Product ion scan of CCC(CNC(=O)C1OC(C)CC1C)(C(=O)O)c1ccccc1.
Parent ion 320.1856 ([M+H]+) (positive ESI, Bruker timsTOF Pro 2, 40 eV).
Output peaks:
Small (0-5%):
81.070 [C6H9+]; 129.071 [C10H9+]; 119.086 [C9H11+]
Medium (5-30%):
91.055 [C7H7+]
Large (30-100%):
99.081 [C6H11O+]; 148.112 [C10H14N+]; 131.086 [C10H11+]
